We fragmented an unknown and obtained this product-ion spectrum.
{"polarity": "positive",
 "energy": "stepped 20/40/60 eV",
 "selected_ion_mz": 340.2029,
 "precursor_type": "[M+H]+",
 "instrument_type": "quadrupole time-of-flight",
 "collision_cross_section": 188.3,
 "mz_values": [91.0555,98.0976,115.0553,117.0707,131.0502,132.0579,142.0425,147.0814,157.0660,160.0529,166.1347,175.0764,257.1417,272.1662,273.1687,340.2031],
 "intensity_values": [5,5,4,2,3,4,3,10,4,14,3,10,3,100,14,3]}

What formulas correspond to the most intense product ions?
272.1662 C17H22NO2+; 175.0764 C11H11O2+; 160.0529 C8H6N3O+; 147.0814 C10H11O+; 91.0555 C7H7+
Substructure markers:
91.0555 = benzyl/tropylium
What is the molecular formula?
C20H25N3O2
Please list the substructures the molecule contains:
amide, methoxy, benzene ring, piperidine, pyrazole
Elucidated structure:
COc1ccc(C2CC2C(=O)N2CCCCC2Cn2cccn2)cc1
